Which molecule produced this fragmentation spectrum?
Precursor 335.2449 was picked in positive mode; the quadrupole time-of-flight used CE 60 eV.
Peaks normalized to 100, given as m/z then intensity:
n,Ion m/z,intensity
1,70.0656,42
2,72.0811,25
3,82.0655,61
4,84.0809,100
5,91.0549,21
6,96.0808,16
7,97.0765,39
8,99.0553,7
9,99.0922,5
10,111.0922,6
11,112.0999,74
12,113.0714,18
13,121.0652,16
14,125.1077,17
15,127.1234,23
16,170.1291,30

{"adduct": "[M+H]+", "neutral_mass": "334.2369", "precursor_ion": "C18H31N4O2+", "fragments": "170.1291 C8H16N3O+; 127.1234 C7H15N2+; 112.0999 C6H12N2+; 97.0765 C5H9N2+; 84.0809 C5H10N+; 82.0655 C5H8N+; 72.0811 C4H10N+; 70.0656 C4H8N+", "formula": "C18H30N4O2", "rdbe": "6", "groups": "tertiary amine, urea, benzene ring, piperazine", "smiles": "Cc1cccc(OCC(C)NC(=O)NCC2CN(C)CCN2C)c1"}
